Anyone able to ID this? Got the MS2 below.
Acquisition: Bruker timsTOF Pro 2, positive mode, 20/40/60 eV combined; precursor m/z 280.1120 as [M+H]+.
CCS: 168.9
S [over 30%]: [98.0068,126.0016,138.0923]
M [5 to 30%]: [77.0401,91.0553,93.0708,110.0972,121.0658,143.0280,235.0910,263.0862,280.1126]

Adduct [M+H]+ -> M = 280.1120 - 1.0073 = 279.1047 Da
Q: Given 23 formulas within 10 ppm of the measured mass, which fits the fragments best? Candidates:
C10H18FN3O3S -2.0 ppm, 90%
C13H17N3O2S +2.1 ppm, 90%
C12H19ClFNO3 +3.5 ppm, 60%
C11H22NO3PS -3.9 ppm, 81%
C11H19FNO4P +4.1 ppm, 64%
Equal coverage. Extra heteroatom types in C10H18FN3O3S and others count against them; C13H17N3O2S stands (+2.1 ppm, RDBE 7).
Interpretation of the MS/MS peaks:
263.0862 C13H15N2O2S+, loss of ammonia (H3N)
235.0910 C12H15N2OS+, loss of formamide (or NH3 + CO) (CH3NO)
138.0923 C8H12NO+, loss of C5H6N2OS
126.0016 C5H4NOS+, loss of C8H14N2O
98.0068 C4H4NS+, loss of C9H14N2O2
All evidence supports C13H17N3O2S with the connectivity C1CC1C1NC(=O)CCC1NC(=O)c1cc(C)sn1.
